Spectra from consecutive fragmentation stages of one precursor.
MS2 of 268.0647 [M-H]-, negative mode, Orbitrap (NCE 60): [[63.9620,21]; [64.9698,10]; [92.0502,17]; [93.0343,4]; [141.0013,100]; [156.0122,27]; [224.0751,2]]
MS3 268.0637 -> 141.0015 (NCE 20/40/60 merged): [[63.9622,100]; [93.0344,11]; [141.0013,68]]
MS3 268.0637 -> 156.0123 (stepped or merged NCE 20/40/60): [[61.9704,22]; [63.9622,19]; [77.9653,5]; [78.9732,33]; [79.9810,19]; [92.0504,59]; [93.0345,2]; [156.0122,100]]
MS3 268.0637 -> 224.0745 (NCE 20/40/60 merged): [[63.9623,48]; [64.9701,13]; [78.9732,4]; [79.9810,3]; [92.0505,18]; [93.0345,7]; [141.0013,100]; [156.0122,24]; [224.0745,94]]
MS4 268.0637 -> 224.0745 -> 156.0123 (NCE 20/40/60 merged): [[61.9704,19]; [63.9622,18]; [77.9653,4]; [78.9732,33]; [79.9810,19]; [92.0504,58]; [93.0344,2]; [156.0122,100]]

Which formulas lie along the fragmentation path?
C12H14NO4S- -(C6H9NO2)-> C6H5O2S-
C12H14NO4S- -(C6H8O2)-> C6H6NO2S-
C12H14NO4S- -(CO2)-> C11H14NO2S- -(C5H8)-> C6H6NO2S-
1. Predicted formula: C12H15NO4S
2. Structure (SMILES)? O=C(O)C1CCCN(S(=O)(=O)c2ccccc2)C1
